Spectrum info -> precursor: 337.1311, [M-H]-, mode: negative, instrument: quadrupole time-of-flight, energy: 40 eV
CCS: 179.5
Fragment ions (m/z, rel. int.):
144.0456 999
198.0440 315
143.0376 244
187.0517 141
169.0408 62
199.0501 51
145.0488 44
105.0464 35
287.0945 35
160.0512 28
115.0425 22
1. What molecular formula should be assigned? C18H18N4O3
2. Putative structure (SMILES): COC1CC(c2ncc[nH]2)N(C(=O)c2cc(=O)c3ccccc3[nH]2)C1
